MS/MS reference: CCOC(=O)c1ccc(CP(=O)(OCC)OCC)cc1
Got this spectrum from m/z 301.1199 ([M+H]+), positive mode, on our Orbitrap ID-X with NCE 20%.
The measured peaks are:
119.086 2
173.037 7
199.016 99
201.068 5
217.026 59
227.047 24
245.058 100
255.078 4
273.089 53
301.120 20
